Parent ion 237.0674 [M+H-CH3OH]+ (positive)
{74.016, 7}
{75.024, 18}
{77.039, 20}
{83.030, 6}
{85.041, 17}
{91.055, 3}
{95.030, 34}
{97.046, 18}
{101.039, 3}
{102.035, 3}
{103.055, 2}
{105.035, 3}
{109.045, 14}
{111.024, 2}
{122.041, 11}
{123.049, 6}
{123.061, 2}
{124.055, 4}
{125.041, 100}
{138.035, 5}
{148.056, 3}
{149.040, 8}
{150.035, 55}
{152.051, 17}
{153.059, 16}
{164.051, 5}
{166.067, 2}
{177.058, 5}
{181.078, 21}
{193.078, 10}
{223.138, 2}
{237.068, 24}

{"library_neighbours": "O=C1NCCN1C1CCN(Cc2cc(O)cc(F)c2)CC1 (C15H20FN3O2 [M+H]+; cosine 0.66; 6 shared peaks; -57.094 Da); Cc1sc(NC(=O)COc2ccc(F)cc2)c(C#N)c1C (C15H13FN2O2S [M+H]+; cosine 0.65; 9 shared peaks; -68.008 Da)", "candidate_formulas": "C12H13FN2O4 (+1.5 ppm), C8H12N8OS (+3.2 ppm), C12H16N2O3S (-6.8 ppm), C11H16F3O2P (+8.7 ppm), C9H13N6O2P (+9.6 ppm); 28 CHNOPSFCl formulas within 10 ppm", "formula": "C12H13FN2O4", "fragments": "193.078 C10H10FN2O+; 181.078 C9H10FN2O+; 125.041 C7H6FO+; 109.045 C7H6F+; 97.046 C6H6F+; 95.030 C6H4F+; 85.041 C3H5N2O+; 77.039 C6H5+", "diagnostic_ions": "109.045 = fluorobenzyl; 77.039 = phenyl", "smiles": "COCc1nn(CCOc2ccc(F)cc2)c(=O)o1", "instrument": "Bruker timsTOF Pro 2", "collision_energy": "stepped 20/40/60 eV", "ccs": "159.1"}
